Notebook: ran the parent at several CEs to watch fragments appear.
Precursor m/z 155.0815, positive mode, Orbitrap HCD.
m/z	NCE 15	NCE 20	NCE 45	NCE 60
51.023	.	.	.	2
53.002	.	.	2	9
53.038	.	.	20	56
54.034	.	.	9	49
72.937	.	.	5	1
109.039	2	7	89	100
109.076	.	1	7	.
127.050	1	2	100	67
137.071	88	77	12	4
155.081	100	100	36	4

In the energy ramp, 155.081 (C7H11N2O2+) starts as the base peak and 109.039 (C5H5N2O+) ends as it.
Question: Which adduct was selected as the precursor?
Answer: [M+H]+
Question: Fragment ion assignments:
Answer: 137.071 C7H9N2O+; 127.050 C5H7N2O2+; 109.039 C5H5N2O+
Question: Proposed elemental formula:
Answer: C7H10N2O2
Question: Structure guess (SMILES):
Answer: CCn1nc(C(=O)O)cc1C
